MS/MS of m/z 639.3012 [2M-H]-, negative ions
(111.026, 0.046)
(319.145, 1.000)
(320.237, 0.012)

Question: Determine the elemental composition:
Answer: C17H21FN2O3
Question: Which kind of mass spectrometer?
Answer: Bruker timsTOF Pro 2
Question: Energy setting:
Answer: stepped 20/40/60 eV
Question: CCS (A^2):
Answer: 275.3
